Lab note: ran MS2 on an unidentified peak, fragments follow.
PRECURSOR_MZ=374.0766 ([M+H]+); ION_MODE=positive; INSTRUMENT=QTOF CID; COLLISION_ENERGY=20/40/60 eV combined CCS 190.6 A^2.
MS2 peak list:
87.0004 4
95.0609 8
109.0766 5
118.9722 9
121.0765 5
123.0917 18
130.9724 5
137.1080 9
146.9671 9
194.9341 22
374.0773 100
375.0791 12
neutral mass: 373.0685
precursor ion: C15H21ClN3O2S2+
fragments: 194.9341 C5H4ClO2S2+, 137.1080 C8H13N2+, 123.0917 C7H11N2+, 118.9722 C4H4ClS+, 95.0609 C5H7N2+
formula: C15H20ClN3O2S2
rdbe: 7
groups: sulfonamide, piperidine, thiophene, pyrazole, aryl chloride
smiles: C1CC(c2ccnn2CC)CCN1S(=O)(=O)c1cc(C)c(Cl)s1
